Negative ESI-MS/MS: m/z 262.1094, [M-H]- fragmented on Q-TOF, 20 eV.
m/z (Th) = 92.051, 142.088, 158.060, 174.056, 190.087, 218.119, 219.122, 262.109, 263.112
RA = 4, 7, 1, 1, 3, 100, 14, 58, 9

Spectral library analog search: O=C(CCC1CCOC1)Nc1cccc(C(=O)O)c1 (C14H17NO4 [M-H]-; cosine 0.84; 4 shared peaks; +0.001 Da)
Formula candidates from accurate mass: C7H14F5N5 (-1.0 ppm), C14H17NO4 (+3.5 ppm), C12H19F2NOS (+4.3 ppm), C8H18N5O3P (+7.4 ppm), C14H18ClN3 (-8.5 ppm); 15 CHNOPSFCl formulas within 10 ppm
What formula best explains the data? C14H17NO4
Which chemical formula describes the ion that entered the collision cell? C14H16NO4-
Identify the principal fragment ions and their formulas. 218.119 C13H16NO2-, 142.088 C7H12NO2-, 92.051 C6H6N-
Parent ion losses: CO2 (carbon dioxide) to 218.119
Structural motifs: carboxylic acid; amide; methoxy; benzene ring
Resolved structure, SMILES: COCC1(C(=O)Nc2cccc(C(=O)O)c2)CCC1
